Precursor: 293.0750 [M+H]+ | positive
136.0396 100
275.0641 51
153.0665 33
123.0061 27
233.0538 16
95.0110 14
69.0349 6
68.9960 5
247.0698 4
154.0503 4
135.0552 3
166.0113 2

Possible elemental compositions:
C11H11F3N2O4 (+2.2 ppm), C16H14ClFO2 (+3.7 ppm), C22H9F (-3.8 ppm), C9H8F4N6O (-6.3 ppm); 55 CHNOPSFCl formulas within 10 ppm
Identify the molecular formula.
C11H11F3N2O4
Assign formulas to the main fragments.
275.0641 C11H10F3N2O3+, 247.0698 C10H10F3N2O2+, 233.0538 C9H8F3N2O2+, 136.0396 C7H6NO2+, 135.0552 C7H7N2O+, 123.0061 C4H2F3O+, 95.0110 C3H2F3+, 68.9960 C3HO2+
Give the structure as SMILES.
O=C(O)CC(NC(=O)c1cc(C2CC2)on1)C(F)(F)F
Name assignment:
3-[(5-cyclopropyl-1,2-oxazol-3-yl)formamido]-4,4,4-trifluorobutanoic acid
Which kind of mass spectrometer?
Bruker timsTOF Pro 2
Energy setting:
20/40/60 eV combined
CCS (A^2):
172.7
